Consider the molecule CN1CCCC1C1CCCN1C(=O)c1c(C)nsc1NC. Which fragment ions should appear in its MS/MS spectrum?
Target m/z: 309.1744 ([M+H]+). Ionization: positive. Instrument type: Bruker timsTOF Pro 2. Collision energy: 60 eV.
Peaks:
69.9752 | 7; 70.9830 | 8; 74.0065 | 11; 82.0296 | 54 <C4H4NO+>; 82.0657 | 7 <C5H8N+>; 84.0812 | 11 <C5H10N+>; 84.9748 | 25; 86.0066 | 83; 95.0862 | 5 <C7H11+>; 96.0816 | 45 <C6H10N+>; 110.0970 | 37 <C7H12N+>; 114.0013 | 37; 124.1129 | 94 <C8H14N+>; 138.1281 | 7 <C9H16N+>; 155.0282 | 100 <C6H7N2OS+>; 155.1549 | 5 <C9H19N2+>
